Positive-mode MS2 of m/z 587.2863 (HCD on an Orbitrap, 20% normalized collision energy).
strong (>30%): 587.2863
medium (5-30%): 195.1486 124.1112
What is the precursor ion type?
[M+H]+
Q: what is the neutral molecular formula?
C33H38N4O6
Predicted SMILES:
CCc1c2c(nc3ccc(OC(=O)N4CCC(N5CCCCC5)CC4)cc13)-c1cc3c(c(=O)n1C2)COC(=O)C3(O)CC
Putative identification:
irinotecan
